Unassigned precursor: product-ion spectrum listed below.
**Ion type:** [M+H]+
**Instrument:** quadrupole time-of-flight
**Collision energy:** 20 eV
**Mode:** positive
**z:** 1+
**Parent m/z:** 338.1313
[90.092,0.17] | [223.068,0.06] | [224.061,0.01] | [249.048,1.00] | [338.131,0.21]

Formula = C16H17F2N3O3
Smiles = CC(CO)N(C)C(=O)Nc1ccnc(Oc2ccc(F)cc2F)c1
Name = 1-[2-(2,4-difluorophenoxy)pyridin-4-yl]-3-[(2R)-1-hydroxypropan-2-yl]-3-methylurea
